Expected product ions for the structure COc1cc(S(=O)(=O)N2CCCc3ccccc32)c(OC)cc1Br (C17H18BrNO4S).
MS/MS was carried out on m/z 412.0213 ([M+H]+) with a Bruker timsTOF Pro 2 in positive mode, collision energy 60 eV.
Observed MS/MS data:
peak;MZ;INTENSITY
1;91.0551;4
2;117.0568;3
3;118.0660;10
4;132.0811;100
5;133.0887;99
Ion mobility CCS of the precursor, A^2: 179.4
